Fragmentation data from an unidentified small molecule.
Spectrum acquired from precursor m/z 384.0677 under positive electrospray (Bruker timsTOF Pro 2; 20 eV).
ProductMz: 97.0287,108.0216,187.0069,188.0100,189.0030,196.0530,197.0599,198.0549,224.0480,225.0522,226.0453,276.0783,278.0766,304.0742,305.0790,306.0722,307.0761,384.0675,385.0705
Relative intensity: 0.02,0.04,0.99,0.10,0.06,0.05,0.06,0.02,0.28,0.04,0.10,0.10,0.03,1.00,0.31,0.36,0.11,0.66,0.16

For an [M+H]+ ion, the uncharged species has mass 384.0677 - 1.0073 = 383.0604 Da.
My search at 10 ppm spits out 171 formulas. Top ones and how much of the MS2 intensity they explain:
C20H11F2NO5 -0.3 ppm, 96%
C17H14N5O2PS -0.4 ppm, 96%
C15H17N3O5S2 -1.4 ppm, 96%
C17H18ClNO5S +2.6 ppm, 96%
Fragment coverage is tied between C17H18ClNO5S and C20H11F2NO5; the assignment is C17H18ClNO5S (+2.6 ppm, RDBE 9).
The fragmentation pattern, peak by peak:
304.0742 C16H15ClNO3+, loss of CH4O2S
276.0783 C15H15ClNO2+, loss of C2H4O3S
224.0480 C11H11ClNO2+, loss of C6H8O3S
196.0530 C10H11ClNO+, loss of C7H8O4S
187.0069 C7H7O4S+, loss of C10H12ClNO
Fragments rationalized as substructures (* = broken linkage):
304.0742 *Cc1ccc(C(=O)N2CCCc3c(Cl)ccc(OC)c32)o1
276.0783 *Cc1ccc(C(=O)N2CCCc3c(Cl)ccc(*)c32)o1
224.0480 *C(=O)N1CCCc2c(Cl)ccc(OC)c21
196.0530 *N1CCCc2c(Cl)ccc(OC)c21
Structure: COc1ccc(Cl)c2c1N(C(=O)c1ccc(CS(C)(=O)=O)o1)CCC2 (C17H18ClNO5S).
